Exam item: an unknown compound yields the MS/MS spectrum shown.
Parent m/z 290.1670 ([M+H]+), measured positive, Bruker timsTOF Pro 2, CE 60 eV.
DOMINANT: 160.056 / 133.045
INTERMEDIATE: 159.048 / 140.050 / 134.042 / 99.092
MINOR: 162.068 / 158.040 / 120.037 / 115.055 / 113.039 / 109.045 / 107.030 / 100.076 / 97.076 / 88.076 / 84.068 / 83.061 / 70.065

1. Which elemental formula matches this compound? C16H20FN3O
2. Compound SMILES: OCCN1CCN(Cc2cc(F)cc3cccnc23)CC1
